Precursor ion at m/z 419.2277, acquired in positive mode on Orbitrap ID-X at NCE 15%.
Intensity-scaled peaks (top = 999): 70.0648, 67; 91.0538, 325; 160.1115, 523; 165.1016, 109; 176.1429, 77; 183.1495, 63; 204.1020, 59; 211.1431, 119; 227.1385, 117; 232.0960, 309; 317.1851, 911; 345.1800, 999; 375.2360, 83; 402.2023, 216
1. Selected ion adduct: [M+H]+
2. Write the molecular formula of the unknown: C21H30N4O5
3. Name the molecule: Z-Pro-leu-gly-NH2
4. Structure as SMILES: CC(C)CC(NC(=O)C1CCCN1C(=O)OCc1ccccc1)C(=O)NCC(N)=O
